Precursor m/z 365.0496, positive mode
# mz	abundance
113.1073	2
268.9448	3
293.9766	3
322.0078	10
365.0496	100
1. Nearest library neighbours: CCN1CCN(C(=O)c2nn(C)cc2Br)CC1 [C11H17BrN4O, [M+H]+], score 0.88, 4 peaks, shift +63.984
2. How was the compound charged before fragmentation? [M+H]+
3. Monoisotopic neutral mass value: 364.0423
4. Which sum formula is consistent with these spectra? C16H17BrN2O3
5. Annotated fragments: 322.0078 C14H13BrNO3+
6. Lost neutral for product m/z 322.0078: C2H5N
7. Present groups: amide, tertiary amine, benzene ring, piperazine, aryl bromide
8. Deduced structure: c1(Br)ccc2oc(=O)c(C(=O)N3CCN(CC)CC3)cc2c1
9. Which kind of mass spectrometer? Orbitrap ID-X
10. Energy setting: NCE 20
